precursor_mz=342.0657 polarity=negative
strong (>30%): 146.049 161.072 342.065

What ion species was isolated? [M-H]-. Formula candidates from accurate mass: C17H14ClN3O3 (+1.8 ppm), C15H19ClNO4P (-3.0 ppm), C15H18FNO3S2 (+5.1 ppm), C18H17NO2S2 (+8.5 ppm); 94 CHNOPSFCl formulas within 10 ppm. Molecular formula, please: C17H14ClN3O3. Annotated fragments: 161.072 C9H9N2O-. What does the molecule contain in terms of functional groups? amide; methoxy; benzene ring; pyridine; aryl chloride. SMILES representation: COc1ccc(NC(=O)c2cc(-c3cccc(Cl)c3)no2)c(C)n1. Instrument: Bruker timsTOF Pro 2. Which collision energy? 20 eV. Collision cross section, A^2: 186.8.
